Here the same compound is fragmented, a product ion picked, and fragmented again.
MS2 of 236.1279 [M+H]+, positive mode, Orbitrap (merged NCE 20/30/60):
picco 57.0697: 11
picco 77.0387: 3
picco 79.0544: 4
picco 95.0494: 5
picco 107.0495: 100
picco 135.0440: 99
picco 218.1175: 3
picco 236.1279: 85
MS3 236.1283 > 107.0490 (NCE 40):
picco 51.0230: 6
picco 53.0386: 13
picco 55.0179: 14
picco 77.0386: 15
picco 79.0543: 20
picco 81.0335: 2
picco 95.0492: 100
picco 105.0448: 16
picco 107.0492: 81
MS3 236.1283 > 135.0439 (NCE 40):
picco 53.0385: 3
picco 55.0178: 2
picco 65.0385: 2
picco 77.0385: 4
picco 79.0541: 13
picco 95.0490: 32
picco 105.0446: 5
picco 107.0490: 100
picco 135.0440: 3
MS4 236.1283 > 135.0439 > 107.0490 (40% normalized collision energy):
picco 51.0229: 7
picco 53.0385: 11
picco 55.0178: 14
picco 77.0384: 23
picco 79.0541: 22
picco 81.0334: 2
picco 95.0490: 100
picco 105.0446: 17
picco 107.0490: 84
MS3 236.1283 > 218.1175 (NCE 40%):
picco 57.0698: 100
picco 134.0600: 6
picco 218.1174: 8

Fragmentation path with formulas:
C13H18NO3+ -(C6H11NO2)-> C7H7O+
C13H18NO3+ -(C5H11NO)-> C8H7O2+ -(CO)-> C7H7O+
C13H18NO3+ -(H2O)-> C13H16NO2+
Question: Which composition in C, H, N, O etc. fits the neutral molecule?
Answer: C13H17NO3
Question: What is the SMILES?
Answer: CC(C)(C)C(=O)NCc1ccc(C(=O)O)cc1
Question: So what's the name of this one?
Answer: 4-[(2,2-DIMETHYLPROPANAMIDO)METHYL]BENZOIC ACID
